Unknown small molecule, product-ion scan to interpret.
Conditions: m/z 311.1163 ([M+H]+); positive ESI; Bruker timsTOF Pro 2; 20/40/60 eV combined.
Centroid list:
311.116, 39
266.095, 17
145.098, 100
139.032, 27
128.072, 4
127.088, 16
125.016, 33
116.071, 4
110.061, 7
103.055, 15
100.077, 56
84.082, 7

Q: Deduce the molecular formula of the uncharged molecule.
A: C15H19ClN2O3
Q: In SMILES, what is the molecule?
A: NC(=O)C1(O)CCCN(C(=O)CCc2ccc(Cl)cc2)C1
